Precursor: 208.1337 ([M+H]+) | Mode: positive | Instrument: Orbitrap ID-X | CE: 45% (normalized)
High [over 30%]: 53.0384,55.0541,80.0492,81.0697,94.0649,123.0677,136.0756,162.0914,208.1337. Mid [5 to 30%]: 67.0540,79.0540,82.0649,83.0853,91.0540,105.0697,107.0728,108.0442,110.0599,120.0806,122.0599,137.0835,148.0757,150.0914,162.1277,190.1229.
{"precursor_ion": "C12H18NO2+", "fragments": "136.0756 C8H10NO+, 81.0697 C6H9+, 53.0384 C4H5+", "formula": "C12H17NO2", "smiles": "C1CCC(c2cc(C)cc(=O)n2O)CC1", "name": "Ciclopirox"}
